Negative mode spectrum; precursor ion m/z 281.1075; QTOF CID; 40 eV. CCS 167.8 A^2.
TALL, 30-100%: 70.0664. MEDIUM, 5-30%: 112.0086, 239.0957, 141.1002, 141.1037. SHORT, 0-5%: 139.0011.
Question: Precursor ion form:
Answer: [M-H]-
Question: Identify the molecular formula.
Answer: C12H18N4O2S
Question: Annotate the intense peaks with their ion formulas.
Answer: 239.0957 C10H15N4OS-; 112.0086 C4H4N2S-; 70.0664 C4H8N-
Question: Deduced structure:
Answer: CC(=O)N1CCCN(C(=O)Nc2nc(C)cs2)CC1
